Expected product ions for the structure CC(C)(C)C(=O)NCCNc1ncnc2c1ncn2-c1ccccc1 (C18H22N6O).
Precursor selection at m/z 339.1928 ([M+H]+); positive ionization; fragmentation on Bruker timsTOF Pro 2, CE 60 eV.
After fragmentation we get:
strong (>30%): 212.0941 [C11H10N5+] 128.1075 [C7H14NO+] 238.1099 [C13H12N5+] 195.0672 [C11H7N4+] 168.0564 211.0987 185.0829 116.0499
CCS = 187.9
